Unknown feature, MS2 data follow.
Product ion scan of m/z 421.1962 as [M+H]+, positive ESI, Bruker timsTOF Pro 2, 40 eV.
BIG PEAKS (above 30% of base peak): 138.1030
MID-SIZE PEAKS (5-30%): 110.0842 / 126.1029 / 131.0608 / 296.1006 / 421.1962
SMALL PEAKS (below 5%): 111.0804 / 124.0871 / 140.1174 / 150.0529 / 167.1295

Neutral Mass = 420.1885
Precursor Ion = C20H24F3N6O+
Fragments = 296.1006 C14H13F3N3O+, 138.1030 C7H12N3+, 131.0608 C8H7N2+, 126.1029 C6H12N3+, 124.0871 C6H10N3+
Formula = C20H23F3N6O
Rdbe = 11
Groups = tertiary amine, benzene ring, pyrrolidine, imidazole, trifluoromethyl
Smiles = CN(C)c1ncc(CN2CCC(c3nc(-c4ccccc4)no3)(C(F)(F)F)C2)n1C
